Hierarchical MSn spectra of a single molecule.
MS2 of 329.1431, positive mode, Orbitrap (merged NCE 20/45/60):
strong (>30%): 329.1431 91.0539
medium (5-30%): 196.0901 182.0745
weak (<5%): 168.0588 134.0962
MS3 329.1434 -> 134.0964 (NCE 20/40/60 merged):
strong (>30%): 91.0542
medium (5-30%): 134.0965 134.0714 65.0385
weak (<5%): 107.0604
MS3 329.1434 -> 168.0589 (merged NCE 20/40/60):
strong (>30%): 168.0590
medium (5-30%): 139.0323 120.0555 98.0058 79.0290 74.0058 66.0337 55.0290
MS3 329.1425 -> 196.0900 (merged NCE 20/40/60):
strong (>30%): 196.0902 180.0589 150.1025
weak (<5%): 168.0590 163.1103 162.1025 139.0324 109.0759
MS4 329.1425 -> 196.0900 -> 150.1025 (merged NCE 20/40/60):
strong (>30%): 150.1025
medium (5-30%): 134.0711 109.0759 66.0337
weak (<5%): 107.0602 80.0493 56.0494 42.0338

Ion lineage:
C17H21N4OS+ -(C8H9N3OS)-> C9H12N+
C17H21N4OS+ -(C10H11NO)-> C7H10N3S+
C17H21N4OS+ -(C8H7NO)-> C9H14N3S+ -(CH2S)-> C8H12N3+
ADDUCT	[M+H]+
FORMULA	C17H20N4OS
SMILES	c1(SC)nc(C)cc(N2CCN(Cc3ccccc3)C(=O)C2)n1
